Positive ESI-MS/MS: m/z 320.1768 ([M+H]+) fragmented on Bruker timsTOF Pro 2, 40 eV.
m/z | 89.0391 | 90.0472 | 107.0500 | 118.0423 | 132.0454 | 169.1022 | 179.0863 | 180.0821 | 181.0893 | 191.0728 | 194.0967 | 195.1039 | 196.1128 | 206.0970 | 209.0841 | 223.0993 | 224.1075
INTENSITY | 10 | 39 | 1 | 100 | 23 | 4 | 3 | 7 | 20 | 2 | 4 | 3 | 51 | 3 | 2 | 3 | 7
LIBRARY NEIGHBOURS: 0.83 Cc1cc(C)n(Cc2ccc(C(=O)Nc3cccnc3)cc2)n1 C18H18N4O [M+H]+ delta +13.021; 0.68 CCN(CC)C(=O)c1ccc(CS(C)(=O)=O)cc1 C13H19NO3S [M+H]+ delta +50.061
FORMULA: C20H21N3O
FRAGMENTS: 196.1128 C14H14N+; 132.0454 C8H6NO+; 90.0472 C7H6+
SMILES: Cc1cccc(NC(=O)c2ccc(Cn3nc(C)cc3C)cc2)c1
